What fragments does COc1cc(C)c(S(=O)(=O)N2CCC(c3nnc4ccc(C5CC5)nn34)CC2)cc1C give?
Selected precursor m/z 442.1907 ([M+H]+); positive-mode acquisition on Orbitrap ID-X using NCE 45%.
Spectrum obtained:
{"peak_list": [[82.065, 37, "C5H8N+"], [135.080, 100, "C9H11O+"], [151.075, 31], [153.091, 23], [161.082, 75, "C8H9N4+"], [199.042, 26, "C9H11O3S+"], [242.140, 15, "C13H16N5+"], [306.102, 66, "C13H16N5O2S+"]]}
